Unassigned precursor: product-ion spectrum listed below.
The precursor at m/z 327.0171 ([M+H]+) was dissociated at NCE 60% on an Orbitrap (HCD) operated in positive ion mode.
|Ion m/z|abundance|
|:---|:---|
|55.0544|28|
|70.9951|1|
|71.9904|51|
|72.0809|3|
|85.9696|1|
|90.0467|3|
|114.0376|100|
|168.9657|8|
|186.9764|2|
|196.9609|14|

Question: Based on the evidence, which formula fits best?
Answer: C13H15BrN2OS
Question: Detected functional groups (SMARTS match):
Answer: amide; benzene ring; pyrrolidine; aryl bromide
Question: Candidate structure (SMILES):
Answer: Cc1ccc(C(=O)NC(=S)N2CCCC2)cc1Br
